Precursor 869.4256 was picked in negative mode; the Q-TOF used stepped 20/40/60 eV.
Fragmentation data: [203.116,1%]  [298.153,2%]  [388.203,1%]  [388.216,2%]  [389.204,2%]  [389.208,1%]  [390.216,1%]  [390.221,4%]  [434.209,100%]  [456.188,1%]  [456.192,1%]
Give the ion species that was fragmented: [2M-H]-. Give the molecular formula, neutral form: C25H29N3O4. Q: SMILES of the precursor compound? O=C(Nc1cccc(C(=O)N2CCCCC2C(=O)O)c1)C1CCCN1Cc1ccccc1.
